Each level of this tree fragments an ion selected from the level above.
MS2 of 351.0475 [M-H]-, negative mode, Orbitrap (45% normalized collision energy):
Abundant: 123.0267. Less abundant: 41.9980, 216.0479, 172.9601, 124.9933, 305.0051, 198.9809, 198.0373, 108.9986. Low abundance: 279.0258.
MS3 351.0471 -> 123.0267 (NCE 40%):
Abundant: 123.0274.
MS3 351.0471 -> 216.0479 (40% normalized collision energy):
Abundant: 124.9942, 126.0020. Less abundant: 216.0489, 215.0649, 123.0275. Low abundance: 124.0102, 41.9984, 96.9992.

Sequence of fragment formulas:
C15H15N2O4S2- -(C8H8N2O4S)-> C7H7S-
Formula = C15H16N2O4S2
Name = ethyl {4-[(3-methylphenyl)sulfanyl]-3-pyridinyl}sulfonylcarbamate
Smiles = c1nccc(Sc2cccc(C)c2)c1S(=O)(=O)NC(=O)OCC
